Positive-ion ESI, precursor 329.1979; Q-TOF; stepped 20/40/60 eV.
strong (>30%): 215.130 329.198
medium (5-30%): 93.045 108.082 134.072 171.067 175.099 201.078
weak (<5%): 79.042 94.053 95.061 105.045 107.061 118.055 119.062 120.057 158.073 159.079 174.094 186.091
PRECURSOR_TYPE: [M+H]+
Molecular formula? C18H24N4O2
What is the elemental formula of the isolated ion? C18H25N4O2+
Ring/double-bond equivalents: 9
Which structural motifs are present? amide, pyridine, pyrazole
Report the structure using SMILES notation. CCC(OC1CCCC1)C(=O)Nc1cc(C)nn1-c1ccncc1
Substance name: 2-(cyclopentyloxy)-N-[3-methyl-1-(pyridin-4-yl)-1H-pyrazol-5-yl]butanamide
